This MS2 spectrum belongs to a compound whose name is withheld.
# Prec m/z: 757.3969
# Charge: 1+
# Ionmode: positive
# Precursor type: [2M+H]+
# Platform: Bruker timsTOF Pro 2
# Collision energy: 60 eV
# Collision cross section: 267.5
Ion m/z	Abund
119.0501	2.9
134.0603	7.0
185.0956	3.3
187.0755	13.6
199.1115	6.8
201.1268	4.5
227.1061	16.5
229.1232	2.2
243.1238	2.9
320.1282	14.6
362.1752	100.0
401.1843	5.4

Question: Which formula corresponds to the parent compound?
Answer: C23H26N2O3
Question: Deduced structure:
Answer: CC(C)c1ccc2c(c1)C1(CCO2)CC1C(=O)NCc1cccc(C(N)=O)c1
